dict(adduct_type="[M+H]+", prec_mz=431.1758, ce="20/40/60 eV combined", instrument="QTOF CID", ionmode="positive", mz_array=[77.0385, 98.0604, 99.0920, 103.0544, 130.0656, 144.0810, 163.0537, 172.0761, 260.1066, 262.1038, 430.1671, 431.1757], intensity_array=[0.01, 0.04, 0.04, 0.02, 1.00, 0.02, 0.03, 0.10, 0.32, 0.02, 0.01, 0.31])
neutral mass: 430.1675
fragments: 260.1066 C10H18N3O3S+, 172.0761 C11H10NO+, 130.0656 C9H8N+
diagnostic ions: 130.0656 = indolylmethyl (quinolinium)
formula: C21H26N4O4S
rdbe: 11
groups: amide; sulfonamide; benzene ring; indole
smiles: Cc1noc(C)c1S(=O)(=O)N1CCCN(C(=O)CCc2c[nH]c3ccccc23)CC1
